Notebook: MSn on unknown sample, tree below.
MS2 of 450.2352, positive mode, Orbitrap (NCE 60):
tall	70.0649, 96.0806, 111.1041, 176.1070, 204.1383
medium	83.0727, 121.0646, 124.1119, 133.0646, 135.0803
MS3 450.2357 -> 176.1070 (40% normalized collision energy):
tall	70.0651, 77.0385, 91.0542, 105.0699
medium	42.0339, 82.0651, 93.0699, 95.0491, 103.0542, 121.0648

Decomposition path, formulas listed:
C24H31F3N3O2+ -(C13H17F3N2O)-> C11H14NO+
1. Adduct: [M+H]+
2. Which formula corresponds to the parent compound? C24H30F3N3O2
3. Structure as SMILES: c1nc(OC2CCN(C3CCN(CCOc4ccccc4)CC3)CC2)ccc1C(F)(F)F
